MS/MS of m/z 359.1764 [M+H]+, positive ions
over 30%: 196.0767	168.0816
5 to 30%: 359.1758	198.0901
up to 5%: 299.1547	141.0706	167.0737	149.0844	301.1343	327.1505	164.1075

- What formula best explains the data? C23H22N2O2
- MS2 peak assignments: 299.1547 C21H19N2+, 196.0767 C13H10NO+, 168.0816 C12H10N+
- Structure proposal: COc1cccc2c1N(C(=O)c1ccc(-c3ccccc3)nc1C)CCC2
- Name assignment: 8-methoxy-1-(2-methyl-6-phenylpyridine-3-carbonyl)-1,2,3,4-tetrahydroquinoline
- MS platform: Bruker timsTOF Pro 2
- Energy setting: 40 eV
- CCS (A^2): 186.1
